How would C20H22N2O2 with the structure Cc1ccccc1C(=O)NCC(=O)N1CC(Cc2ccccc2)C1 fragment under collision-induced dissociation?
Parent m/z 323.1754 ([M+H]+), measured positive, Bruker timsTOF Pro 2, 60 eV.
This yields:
mz,intensity
131.086,6
129.070,3
119.050,21
116.063,4
115.055,2
91.055,100
65.039,2
